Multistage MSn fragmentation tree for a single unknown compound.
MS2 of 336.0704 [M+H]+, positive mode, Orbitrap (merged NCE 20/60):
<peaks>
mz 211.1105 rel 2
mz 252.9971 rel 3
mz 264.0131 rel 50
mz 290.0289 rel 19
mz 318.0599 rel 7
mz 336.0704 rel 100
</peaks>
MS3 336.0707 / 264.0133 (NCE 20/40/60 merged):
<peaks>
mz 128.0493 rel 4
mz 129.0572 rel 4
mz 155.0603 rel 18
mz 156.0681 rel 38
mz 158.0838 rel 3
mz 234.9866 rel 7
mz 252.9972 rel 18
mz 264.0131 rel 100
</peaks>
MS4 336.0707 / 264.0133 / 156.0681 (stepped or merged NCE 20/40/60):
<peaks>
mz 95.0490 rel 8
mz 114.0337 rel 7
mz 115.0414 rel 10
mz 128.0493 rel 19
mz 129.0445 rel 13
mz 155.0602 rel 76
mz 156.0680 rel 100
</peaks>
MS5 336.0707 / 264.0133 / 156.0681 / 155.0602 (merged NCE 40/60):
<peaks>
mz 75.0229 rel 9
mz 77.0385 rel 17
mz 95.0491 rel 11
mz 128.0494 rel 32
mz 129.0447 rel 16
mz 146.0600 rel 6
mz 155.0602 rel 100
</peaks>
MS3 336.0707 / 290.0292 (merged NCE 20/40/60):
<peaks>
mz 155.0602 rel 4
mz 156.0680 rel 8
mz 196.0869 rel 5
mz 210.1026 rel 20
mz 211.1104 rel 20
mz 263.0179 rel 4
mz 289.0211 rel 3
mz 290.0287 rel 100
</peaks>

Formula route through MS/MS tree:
C15H19BrN3O+, minus C4H8O gives C11H11BrN3+, minus CH3BrN gives C10H8N2+, minus H gives C10H7N2+
C15H19BrN3O+, minus C2H6O gives C13H13BrN3+
Formula	C15H18BrN3O
Smiles	Cc1nc2nc(N3CCC(O)CC3)ccc2c(C)c1Br
